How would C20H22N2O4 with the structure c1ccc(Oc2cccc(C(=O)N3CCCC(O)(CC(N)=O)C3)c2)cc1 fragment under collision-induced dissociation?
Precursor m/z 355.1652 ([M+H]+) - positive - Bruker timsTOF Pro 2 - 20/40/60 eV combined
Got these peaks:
strong (>30%): 197.0606 141.0705
medium (5-30%): 115.0545 320.1289 337.1549 355.1654 169.0655 141.1030 96.0811
weak (<5%): 82.0652 168.0574
Ion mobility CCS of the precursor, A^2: 187.8
